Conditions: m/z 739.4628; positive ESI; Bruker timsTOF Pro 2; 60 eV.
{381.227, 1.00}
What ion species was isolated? [2M+Na]+. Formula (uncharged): C20H30N4O2.
